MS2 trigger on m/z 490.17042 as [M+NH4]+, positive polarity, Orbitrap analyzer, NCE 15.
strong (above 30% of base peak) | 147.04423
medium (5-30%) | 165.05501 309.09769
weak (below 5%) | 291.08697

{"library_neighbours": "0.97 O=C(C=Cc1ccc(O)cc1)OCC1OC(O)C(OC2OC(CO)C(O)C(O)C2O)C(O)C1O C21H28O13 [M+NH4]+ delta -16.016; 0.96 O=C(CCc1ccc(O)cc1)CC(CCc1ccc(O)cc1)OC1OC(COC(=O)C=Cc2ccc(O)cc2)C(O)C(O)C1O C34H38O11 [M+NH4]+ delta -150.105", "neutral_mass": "472.1369", "candidate_formulas": "C16H25ClF3N6O3P (-0.1 ppm), C24H24O10 (-0.7 ppm), C16H32Cl2F2N2O5S (-2.4 ppm), C17H21FN6O9 (+2.5 ppm), C13H25F4N4O8P (+4.2 ppm); 189 CHNOPSFCl formulas within 5 ppm", "formula": "C24H24O10", "fragments": "309.09769 C15H17O7+, 165.05501 C9H9O3+, 147.04423 C9H7O2+", "class": "Fatty acyl glycosides", "smiles": "C(=O)(O)C(=Cc1ccccc1)OC1OC(COC(=O)C=Cc2ccc(O)cc2)C(O)C(O)C1O"}
